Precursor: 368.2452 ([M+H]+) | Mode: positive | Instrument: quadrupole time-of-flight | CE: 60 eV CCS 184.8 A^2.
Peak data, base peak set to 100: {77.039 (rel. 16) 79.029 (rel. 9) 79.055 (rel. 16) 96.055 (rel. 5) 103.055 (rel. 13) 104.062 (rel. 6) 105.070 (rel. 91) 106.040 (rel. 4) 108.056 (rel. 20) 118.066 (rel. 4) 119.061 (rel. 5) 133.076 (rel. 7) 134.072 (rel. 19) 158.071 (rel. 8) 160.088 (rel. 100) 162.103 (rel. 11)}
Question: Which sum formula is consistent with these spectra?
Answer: C21H29N5O
Question: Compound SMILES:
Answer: C(c1cccc(CNC(=O)C2CCN(c3ncccn3)CC2)c1)N(C)CC
Question: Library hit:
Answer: N-[(3-{[ethyl(methyl)amino]methyl}phenyl)methyl]-1-(pyrimidin-2-yl)piperidine-4-carboxamide
